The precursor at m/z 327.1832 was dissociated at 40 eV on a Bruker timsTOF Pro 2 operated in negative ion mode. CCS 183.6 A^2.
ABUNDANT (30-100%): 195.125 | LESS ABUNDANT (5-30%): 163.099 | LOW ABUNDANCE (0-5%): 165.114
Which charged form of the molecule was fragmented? [M-H]-
Neutral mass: 328.1899
Formulas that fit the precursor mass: C18H24N4O2 (+1.7 ppm), C14H29FO7 (+2.3 ppm), C16H29N2O3P (-3.4 ppm), C15H30F2O3S (+6.4 ppm), C11H29N4O5P (+8.9 ppm); 30 CHNOPSFCl formulas within 10 ppm
Best-fit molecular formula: C18H24N4O2
Determine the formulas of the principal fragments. 195.125 C9H15N4O-; 163.099 C8H11N4-
Substructures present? amide, methoxy, benzene ring, piperidine
Any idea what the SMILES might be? COCc1n[nH]c(C2CCCCN2C(=O)Cc2ccccc2C)n1
